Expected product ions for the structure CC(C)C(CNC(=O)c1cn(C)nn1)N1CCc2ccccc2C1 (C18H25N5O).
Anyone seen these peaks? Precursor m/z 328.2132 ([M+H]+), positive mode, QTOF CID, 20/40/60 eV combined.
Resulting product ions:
#ProductMz	Relative
82.0297	16
83.0612	2
84.0452	3
99.0559	3
105.0706	4
110.0355	56
111.0558	2
117.0706	4
127.0620	21
132.0814	2
134.0971	15
139.0621	48
146.0971	14
188.1435	2
195.1248	68
202.1596	4
328.2139	100
Collision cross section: 181.6
